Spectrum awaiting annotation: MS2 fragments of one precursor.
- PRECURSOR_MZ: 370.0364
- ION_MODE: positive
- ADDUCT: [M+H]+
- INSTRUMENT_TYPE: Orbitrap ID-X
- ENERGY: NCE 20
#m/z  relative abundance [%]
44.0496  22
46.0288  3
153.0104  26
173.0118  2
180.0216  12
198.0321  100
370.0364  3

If [M+H]+ is correct, the neutral compound is 370.0364 - 1.0073 = 369.0291 Da.
Note: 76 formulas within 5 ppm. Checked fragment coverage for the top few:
C11H8FN7O5S -0.1 ppm, 100%
C9H10F3N7O2S2 +0.5 ppm, 100%
C12H14Cl2FN3O5 -0.9 ppm, 100%
C15H13Cl2N3O4 +2.2 ppm, 100%
Equal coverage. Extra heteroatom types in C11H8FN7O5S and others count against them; C15H13Cl2N3O4 stands (+2.2 ppm, RDBE 10).
Consistent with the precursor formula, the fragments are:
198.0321 C9H9ClNO2+, loss of C6H5ClN2O2
180.0216 C9H7ClNO+, loss of C6H7ClN2O3
153.0104 C8H6ClO+, loss of C7H8ClN3O3
44.0496 C2H6N+, loss of C13H8Cl2N2O4
Fragment-to-structure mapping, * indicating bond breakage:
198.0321 *C(=O)c1cc(Cl)ccc1OCCN
153.0104 *CCOc1ccc(Cl)cc1*
Annotated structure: 2-(2-aminoethoxy)-5-chloro-N-(2-chloro-4-nitrophenyl)benzamide (C15H13Cl2N3O4), N(C(=O)c1cc(Cl)ccc1OCCN)c1ccc([N+](=O)[O-])cc1Cl
